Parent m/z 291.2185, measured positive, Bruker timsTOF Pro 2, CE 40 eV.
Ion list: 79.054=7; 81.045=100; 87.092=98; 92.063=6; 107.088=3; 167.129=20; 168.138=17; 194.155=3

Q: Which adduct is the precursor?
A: [M+H]+
Q: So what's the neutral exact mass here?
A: 290.2107
Q: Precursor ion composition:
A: C16H27N4O+
Q: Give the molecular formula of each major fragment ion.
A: 194.155 C12H20NO+, 168.138 C10H18NO+, 167.129 C8H15N4+, 92.063 C7H8+, 87.092 C4H11N2+, 81.045 C4H5N2+, 79.054 C6H7+
Q: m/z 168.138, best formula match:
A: C10H18NO+
Q: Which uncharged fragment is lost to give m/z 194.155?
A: C4H7N3
Q: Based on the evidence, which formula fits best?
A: C16H26N4O
Q: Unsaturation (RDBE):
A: 6
Q: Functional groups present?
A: amide; tertiary amine; piperazine; imidazole
Q: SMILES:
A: O=C(CCC1CCCC1)N1CCN(Cc2c[nH]cn2)CC1
